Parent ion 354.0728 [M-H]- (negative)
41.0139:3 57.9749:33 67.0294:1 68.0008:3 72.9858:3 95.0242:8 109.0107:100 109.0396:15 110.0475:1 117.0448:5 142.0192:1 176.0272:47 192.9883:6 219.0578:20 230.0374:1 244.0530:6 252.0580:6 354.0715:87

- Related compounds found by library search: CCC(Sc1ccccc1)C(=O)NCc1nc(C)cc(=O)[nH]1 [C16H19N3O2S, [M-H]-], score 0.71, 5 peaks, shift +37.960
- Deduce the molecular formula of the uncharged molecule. C18H17N3OS2
- Parent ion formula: C18H16N3OS2-
- SMILES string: CCC(Sc1ccccc1)C(=O)Nc1nnc(-c2ccccc2)s1
- Instrument: Orbitrap ID-X
- Energy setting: NCE 20/30/60 merged
